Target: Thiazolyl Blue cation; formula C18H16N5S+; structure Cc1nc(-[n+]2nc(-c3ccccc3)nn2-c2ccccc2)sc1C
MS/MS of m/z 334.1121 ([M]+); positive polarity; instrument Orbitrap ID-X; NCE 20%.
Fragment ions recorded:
95.0490	100
230.0749	66
105.0446	44
77.0385	23	C6H5+
334.1122	22	C18H16N5S+
203.0638	21
229.0671	10
306.1063	10
